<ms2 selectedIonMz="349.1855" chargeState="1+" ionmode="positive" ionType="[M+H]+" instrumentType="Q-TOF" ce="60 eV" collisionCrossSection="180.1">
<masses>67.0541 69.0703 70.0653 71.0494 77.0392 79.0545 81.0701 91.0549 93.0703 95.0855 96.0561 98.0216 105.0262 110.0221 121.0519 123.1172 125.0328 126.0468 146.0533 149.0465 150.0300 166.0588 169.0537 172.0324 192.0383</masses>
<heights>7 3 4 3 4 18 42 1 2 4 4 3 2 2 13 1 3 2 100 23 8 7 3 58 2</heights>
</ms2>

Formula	C15H23F3N4O2
Rdbe	5
Groups	urea; pyrazole; trifluoromethyl
Smiles	Cn1cc(NC(=O)NCCC2CCC(C)(C)CO2)c(C(F)(F)F)n1
